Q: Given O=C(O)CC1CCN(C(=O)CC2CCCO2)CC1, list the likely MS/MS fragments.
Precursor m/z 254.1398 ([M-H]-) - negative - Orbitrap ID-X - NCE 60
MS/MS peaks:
41.9983:62 69.0346:31 81.0345:64 96.0456:24 124.0771:30 142.0878:100
